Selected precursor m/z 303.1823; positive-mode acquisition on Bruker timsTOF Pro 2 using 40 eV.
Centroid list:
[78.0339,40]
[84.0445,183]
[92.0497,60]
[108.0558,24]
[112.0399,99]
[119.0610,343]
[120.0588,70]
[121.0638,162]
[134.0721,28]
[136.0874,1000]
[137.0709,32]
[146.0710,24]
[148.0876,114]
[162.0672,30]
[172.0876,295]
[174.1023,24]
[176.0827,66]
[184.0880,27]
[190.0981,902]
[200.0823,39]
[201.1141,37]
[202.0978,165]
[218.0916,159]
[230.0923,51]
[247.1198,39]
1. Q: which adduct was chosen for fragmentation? [M+H]+
2. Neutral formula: C16H22N4O2
3. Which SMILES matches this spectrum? CC(C)(C)N1CC(C(=O)Nc2nccnc2C2CC2)CC1=O
